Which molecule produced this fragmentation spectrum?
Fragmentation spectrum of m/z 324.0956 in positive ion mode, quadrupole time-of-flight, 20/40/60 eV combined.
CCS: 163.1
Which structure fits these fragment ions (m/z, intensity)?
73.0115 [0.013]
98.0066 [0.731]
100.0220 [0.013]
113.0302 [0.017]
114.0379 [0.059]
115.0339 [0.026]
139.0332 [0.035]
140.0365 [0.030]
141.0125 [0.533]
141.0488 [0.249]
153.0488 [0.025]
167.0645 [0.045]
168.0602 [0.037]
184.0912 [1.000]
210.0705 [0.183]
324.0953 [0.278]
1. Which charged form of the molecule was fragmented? [M+H]+
2. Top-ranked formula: C13H17N5OS2
3. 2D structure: Cc1csc(N2CCN(C(=O)NCc3nccs3)CC2)n1
4. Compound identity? 4-(4-methyl-1,3-thiazol-2-yl)-N-[(1,3-thiazol-2-yl)methyl]piperazine-1-carboxamide
